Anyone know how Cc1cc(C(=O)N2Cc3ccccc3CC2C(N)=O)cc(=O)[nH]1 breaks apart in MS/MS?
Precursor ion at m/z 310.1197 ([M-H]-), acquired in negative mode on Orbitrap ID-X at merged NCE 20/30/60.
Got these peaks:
mz = [41.9981, 80.0501, 108.0450, 130.0656, 136.0398, 151.0507, 158.0606, 201.0664, 226.0866, 249.1028, 251.0819, 265.0975, 267.1133, 292.1086, 293.0927, 310.1192]
intensity = [44, 11, 25, 4, 6, 34, 7, 7, 3, 4, 10, 5, 15, 3, 6, 100]
ion = ["CNO-", "C5H6N-", "C6H6NO-", "C9H8N-", "C7H6NO2-", "C7H7N2O2-", "C10H8NO-", "C11H9N2O2-", "C14H12NO2-", "C16H13N2O-", "C15H11N2O2-", "C16H13N2O2-", "C16H15N2O2-", "C17H14N3O2-", "C17H13N2O3-", "C17H16N3O3-"]
